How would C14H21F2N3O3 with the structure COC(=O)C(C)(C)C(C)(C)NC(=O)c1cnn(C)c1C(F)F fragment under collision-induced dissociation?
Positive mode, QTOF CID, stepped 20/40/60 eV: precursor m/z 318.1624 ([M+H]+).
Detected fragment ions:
73.065 (31), 83.086 (26), 108.056 (10), 109.040 (7), 136.051 (100), 143.107 (8), 156.058 (62), 159.037 (79), 176.064 (63), 216.095 (23), 286.137 (33), 318.163 (6)
CCS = 165.7
